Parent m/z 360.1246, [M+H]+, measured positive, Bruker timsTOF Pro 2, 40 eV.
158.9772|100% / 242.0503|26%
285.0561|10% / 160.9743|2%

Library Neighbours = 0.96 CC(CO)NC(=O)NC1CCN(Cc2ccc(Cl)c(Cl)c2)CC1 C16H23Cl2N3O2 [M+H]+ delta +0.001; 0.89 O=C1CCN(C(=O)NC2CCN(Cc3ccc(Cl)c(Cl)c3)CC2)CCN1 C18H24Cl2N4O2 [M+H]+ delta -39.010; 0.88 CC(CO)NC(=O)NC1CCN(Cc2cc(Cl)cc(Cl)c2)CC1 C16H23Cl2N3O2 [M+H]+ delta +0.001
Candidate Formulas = C16H23Cl2N3O2 (+1.6 ppm), C15H23ClN3O3P (+2.1 ppm), C9H19F2N7O4S (-3.9 ppm), C17H23F2NOS2 (-4.4 ppm); 88 CHNOPSFCl formulas within 10 ppm
Formula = C16H23Cl2N3O2
Smiles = O=C(NCCCO)NC1CCN(Cc2ccc(Cl)c(Cl)c2)CC1
Name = 1-{1-[(3,4-dichlorophenyl)methyl]piperidin-4-yl}-3-(3-hydroxypropyl)urea
